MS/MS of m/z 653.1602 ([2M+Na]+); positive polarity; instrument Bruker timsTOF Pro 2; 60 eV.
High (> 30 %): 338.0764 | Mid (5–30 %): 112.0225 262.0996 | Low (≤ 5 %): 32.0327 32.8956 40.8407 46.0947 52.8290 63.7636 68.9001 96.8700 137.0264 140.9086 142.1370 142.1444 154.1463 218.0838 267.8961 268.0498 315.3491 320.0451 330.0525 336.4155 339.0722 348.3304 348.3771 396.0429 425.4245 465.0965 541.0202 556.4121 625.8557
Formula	C13H15F2N3O2S
Smiles	CC(C)n1cnc(S(=O)(=O)NCc2cc(F)ccc2F)c1
